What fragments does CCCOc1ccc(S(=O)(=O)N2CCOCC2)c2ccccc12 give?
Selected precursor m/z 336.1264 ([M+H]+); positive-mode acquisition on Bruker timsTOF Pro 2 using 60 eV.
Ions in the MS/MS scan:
above 30% of base peak: [115.0545 [C9H7+]; 131.0497; 143.0496 [C10H7O+]]
5-30%: [103.0548; 105.0339; 159.0447]
below 5%: [77.0390 [C6H5+]; 89.0389]
Ion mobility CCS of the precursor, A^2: 174.9
